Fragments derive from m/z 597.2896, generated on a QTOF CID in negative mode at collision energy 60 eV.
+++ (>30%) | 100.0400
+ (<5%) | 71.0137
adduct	[2M-H]-
formula	C13H21N3O5
precursor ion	C26H41N6O10-
smiles	CCOC(=O)N1CCC(NC(=O)N2CC(C(=O)O)C2)CC1
